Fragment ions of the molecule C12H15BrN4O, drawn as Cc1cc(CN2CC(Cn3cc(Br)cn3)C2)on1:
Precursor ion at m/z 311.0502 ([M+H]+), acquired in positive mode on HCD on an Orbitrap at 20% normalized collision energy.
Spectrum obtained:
mz:311.0501 int:100 <C12H16BrN4O+>
mz:96.0438 int:27 <C5H6NO+>
mz:125.0703 int:7 <C6H9N2O+>
mz:232.9562 int:4
